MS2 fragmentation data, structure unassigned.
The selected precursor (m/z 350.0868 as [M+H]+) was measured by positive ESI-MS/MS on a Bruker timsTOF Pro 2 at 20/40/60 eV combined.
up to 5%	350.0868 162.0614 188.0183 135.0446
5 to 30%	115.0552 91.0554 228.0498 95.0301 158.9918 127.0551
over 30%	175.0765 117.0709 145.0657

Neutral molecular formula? C17H16FNO4S. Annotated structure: O=S(=O)(c1ccc(F)cc1)N1CCCC1c1ccc2c(c1)OCO2. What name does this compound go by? 2-(1,3-dioxaindan-5-yl)-1-(4-fluorobenzenesulfonyl)pyrrolidine.
